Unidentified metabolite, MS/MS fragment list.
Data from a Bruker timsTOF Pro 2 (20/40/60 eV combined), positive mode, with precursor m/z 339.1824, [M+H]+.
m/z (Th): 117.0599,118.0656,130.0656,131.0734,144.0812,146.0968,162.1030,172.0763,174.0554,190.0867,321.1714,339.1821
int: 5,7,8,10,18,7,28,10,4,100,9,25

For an [M+H]+ ion, the uncharged species has mass 339.1824 - 1.0073 = 338.1751 Da.
10 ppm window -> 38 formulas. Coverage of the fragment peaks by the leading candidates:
C16H23FN4O3 -0.9 ppm, 93%
C17H27N2O3P -2.4 ppm, 80%
C19H22N4O2 +2.5 ppm, 97%
C16H26N4O2S -7.5 ppm, 93%
Looks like C19H22N4O2 is the answer: fragments fit, +2.5 ppm, RDBE 11.
Main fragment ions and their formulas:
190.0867 C11H12NO2+, loss of C8H11N3
172.0763 C11H10NO+, loss of C8H13N3O
162.1030 C9H12N3+, loss of C10H11NO2
144.0812 C10H10N+, loss of C9H13N3O2
131.0734 C9H9N+, loss of C10H14N3O2
Structure: O=C(O)c1cccc2c1CCCN2Cc1nnc(C2CC2)n1C1CC1 (C19H22N4O2).
Be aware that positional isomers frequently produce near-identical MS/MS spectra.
